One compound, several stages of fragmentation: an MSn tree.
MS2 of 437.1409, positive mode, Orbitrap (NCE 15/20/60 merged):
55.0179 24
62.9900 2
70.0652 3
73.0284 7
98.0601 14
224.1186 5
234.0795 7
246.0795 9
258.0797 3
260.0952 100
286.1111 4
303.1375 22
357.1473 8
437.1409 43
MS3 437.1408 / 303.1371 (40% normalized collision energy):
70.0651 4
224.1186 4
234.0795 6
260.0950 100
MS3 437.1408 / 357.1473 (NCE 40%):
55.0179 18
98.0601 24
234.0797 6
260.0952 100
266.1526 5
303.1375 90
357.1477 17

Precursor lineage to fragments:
C20H26ClN4O3S+, minus C4H6O3S gives C16H20ClN4+
C20H26ClN4O3S+, minus CH4O2S gives C19H22ClN4O+
- Ionization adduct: [M+H]+
- Formula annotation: C20H25ClN4O3S
- Which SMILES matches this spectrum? Cc1cnc(-c2cc(N3CCN(C(=O)CCS(C)(=O)=O)CC3)ncc2Cl)c(C)c1
